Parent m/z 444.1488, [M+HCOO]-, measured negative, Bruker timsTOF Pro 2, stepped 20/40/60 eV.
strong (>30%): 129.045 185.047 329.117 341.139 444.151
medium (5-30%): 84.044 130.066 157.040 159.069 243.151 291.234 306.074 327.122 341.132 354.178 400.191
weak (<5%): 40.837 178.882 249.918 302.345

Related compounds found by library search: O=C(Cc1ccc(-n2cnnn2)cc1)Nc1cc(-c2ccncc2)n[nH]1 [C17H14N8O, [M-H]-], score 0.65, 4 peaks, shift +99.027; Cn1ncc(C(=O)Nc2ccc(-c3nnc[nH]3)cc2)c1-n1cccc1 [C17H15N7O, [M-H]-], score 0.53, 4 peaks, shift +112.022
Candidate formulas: C20H19F2N5O2 (-0.2 ppm), C17H28F3NO2S2 (-1.9 ppm), C23H18FN5O (+2.7 ppm), C18H24F2N3O3P (-4.4 ppm); 114 CHNOPSFCl formulas within 10 ppm
What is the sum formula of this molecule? C20H19F2N5O2
Top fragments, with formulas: 185.047 C9H5N4O-; 130.066 C9H8N-
Note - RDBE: 13
Which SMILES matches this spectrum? CC(NCc1nnc2n(C)c(=O)c3ccccc3n12)c1cccc(OC(F)F)c1
